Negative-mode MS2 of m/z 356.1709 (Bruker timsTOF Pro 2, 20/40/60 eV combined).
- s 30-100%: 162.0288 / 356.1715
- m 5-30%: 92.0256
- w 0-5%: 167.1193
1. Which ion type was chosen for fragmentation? [M-H]-
2. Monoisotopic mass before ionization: 357.1776
3. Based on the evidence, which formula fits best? C16H22F3N5O
4. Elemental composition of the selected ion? C16H21F3N5O-
5. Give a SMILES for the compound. O=C(NCCNc1nccc(C(F)(F)F)n1)C1CC1C1CCNCC1
